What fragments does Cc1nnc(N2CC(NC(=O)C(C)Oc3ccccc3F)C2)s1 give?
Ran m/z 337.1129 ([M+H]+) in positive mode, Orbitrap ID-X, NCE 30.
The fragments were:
92.049/4%; 111.068/2%; 112.009/14%; 116.028/5%; 128.028/2%; 137.082/3%; 152.028/20%; 153.035/100%; 154.043/14%; 169.055/2%; 170.062/15%; 171.070/5%; 197.085/10%; 226.088/14%; 337.113/36%
